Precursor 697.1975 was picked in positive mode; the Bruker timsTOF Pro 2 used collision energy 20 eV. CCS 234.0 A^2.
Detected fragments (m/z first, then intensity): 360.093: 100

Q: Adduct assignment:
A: [2M+Na]+
Q: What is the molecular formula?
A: C16H14F3N3O2
Q: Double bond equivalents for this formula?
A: 10
